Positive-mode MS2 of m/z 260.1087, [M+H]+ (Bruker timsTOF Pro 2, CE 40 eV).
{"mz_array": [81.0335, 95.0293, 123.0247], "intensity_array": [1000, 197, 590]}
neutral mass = 259.1009
candidate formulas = C15H14FNO2 (+2.2 ppm), C7H18FN3O4S (+4.7 ppm), C18H13NO (+6.6 ppm), C9H16F3NO4 (-6.6 ppm); 17 CHNOPSFCl formulas within 10 ppm
formula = C15H14FNO2
smiles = O=C(c1ccc(F)cc1)N(Cc1ccco1)C1CC1
